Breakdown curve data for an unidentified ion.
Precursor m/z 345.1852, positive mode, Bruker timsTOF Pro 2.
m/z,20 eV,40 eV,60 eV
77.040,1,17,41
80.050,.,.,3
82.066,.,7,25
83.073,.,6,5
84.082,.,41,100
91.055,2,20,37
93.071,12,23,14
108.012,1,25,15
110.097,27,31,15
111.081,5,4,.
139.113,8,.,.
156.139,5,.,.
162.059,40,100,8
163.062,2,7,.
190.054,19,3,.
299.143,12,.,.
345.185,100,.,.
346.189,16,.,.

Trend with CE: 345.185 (C16H29N2O4S+) dominant early, 84.082 (C5H10N+) dominant late.
{"adduct": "[M+H]+", "fragments": "299.143 C14H23N2O3S+, 190.054 C7H12NO3S+, 162.059 C6H12NO2S+, 110.097 C7H12N+, 108.012 C2H6NO2S+, 93.071 C7H9+, 91.055 C7H7+, 84.082 C5H10N+", "formula": "C16H28N2O4S", "smiles": "CCOC1CC(NC(=O)C2CCN(S(C)(=O)=O)CC2)C12CCC2"}
